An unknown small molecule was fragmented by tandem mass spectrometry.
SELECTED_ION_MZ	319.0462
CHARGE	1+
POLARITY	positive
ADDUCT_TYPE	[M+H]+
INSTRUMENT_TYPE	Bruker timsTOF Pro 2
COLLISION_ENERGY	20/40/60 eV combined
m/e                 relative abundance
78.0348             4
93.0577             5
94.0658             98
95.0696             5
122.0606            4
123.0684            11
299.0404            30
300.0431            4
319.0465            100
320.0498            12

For [M+H]+ the neutral molecule weighs 319.0462 - 1.0073 = 318.0389.
Accurate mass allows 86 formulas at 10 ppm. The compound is C13H10ClF3N2O2 (+2.0 ppm, 8 rings plus double bonds).
Candidate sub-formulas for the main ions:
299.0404 C13H10ClF2N2O2+, loss of hydrogen fluoride (FH)
123.0684 C7H9NO+, loss of C6H2ClF3NO
93.0577 C6H7N+, loss of C7H4ClF3NO2
Annotated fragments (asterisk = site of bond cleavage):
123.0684 *Cc1ccn(C)c(=O)c1
ID: Cn1ccc(Cn2cc(C(F)(F)F)cc(Cl)c2=O)cc1=O  FORMULA: C13H10ClF3N2O2
